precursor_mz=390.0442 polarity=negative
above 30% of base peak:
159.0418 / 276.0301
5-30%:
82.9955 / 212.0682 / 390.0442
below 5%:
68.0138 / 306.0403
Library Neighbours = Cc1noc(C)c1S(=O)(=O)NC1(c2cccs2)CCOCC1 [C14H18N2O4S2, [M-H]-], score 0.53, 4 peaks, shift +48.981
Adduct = [M-H]-
Formula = C16H16F3NO3S2
Smiles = O=S(=O)(NC1(c2cccs2)CCOCC1)c1ccc(C(F)(F)F)cc1
Instrument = Orbitrap ID-X
Collision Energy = NCE 45
